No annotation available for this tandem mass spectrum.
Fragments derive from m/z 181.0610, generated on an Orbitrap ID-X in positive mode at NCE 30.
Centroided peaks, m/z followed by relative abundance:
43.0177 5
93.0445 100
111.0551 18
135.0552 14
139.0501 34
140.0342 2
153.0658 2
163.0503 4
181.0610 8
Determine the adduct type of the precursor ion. [M+H]+
exact_mass_neutral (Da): 180.0535
Which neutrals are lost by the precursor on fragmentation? H2O (water) to 163.0503; C2H2O (ketene) to 139.0501; CH2O2 (formic acid (or H2O + CO)) to 135.0552
What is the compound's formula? C8H8N2O3
RDB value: 6
Which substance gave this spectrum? 6-Acetamidopicolinic acid
Structure, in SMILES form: c1(NC(C)=O)cccc(C(=O)O)n1
